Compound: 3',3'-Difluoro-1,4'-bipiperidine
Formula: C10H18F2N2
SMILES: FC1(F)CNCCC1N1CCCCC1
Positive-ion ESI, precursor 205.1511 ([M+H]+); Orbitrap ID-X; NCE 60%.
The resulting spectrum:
major [> 30 %]: m/z 53.0383 [C4H5+] / 73.0444 [C4H6F+] / 91.0350 [C4H5F2+] / 100.0553 [C5H7FN+]
moderate [5–30 %]: m/z 71.0288 [C4H4F+] / 80.0491 [C5H6N+] / 86.0961 [C5H12N+] / 112.1117 [C7H14N+] / 120.0616 [C5H8F2N+]
minor [≤ 5 %]: m/z 51.0227 [C4H3+] / 102.0710 [C5H9FN+] / 205.1510 [C10H19F2N2+]
